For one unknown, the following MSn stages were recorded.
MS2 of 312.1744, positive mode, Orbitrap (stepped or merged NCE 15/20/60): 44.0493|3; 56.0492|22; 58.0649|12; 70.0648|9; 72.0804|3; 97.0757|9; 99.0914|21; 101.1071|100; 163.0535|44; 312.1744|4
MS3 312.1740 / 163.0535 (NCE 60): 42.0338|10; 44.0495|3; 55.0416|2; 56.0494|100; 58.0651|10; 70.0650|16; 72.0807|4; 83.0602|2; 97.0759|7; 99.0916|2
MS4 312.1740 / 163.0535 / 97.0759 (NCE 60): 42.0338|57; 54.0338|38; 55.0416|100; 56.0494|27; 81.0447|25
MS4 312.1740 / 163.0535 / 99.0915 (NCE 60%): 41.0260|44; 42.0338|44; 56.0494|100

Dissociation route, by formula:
C15H26N3O2S+, minus C10H15N gives C5H11N2O2S+, minus H2O2S gives C5H9N2+
C15H26N3O2S+, minus C10H15N gives C5H11N2O2S+, minus O2S gives C5H11N2+
1. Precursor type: [M+H]+
2. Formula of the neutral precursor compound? C15H25N3O2S
3. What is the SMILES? CCC(CNS(=O)(=O)N1CCN(C)CC1)c1ccccc1
